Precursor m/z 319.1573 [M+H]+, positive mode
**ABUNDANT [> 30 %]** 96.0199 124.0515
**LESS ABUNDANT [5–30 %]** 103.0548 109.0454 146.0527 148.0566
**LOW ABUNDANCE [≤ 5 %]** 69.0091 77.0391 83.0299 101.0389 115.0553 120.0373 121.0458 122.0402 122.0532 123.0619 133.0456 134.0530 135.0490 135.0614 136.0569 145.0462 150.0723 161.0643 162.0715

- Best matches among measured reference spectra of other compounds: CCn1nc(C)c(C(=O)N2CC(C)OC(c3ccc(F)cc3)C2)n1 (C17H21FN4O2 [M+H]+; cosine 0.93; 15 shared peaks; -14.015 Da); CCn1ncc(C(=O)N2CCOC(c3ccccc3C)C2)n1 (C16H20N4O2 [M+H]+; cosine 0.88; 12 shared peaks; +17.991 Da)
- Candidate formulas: C8H21ClF2N8O (+1.7 ppm), C16H19FN4O2 (+2.6 ppm), C11H19F5N4O (+6.7 ppm); 36 CHNOPSFCl formulas within 10 ppm
- Candidate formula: C16H19FN4O2
- Fragment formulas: 148.0566 C9H7FN+, 146.0527 C10H7F+, 136.0569 C8H7FN+, 135.0490 C8H6FN+, 133.0456 C9H6F+, 109.0454 C7H6F+, 101.0389 C8H5+, 77.0391 C6H5+
- If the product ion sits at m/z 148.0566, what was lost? C7H13N3O2
- Fingerprint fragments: 109.0454 = fluorobenzyl; 77.0391 = phenyl
- Inferred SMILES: CCn1ncc(C(=O)N2CC(C)OC(c3ccc(F)cc3)C2)n1
- Instrument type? Bruker timsTOF Pro 2
- CE: 60 eV
- Collision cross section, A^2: 176.8
